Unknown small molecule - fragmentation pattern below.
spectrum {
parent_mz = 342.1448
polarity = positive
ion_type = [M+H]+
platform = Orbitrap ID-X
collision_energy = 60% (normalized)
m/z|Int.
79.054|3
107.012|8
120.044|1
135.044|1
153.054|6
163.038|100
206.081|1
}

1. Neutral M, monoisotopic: 341.1376
2. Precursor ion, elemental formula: C18H20N3O4+
3. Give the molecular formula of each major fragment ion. 163.038 C9H7O3+, 107.012 C6H3O2+, 79.054 C6H7+
4. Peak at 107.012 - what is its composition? C6H3O2+
5. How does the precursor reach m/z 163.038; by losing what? C9H13N3O
6. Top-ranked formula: C18H19N3O4
7. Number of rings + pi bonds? 11
8. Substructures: amide; benzene ring; pyridine
9. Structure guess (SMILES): Cc1ccc(C(=O)NCCNC(=O)c2ccc3c(c2)OCCO3)cn1
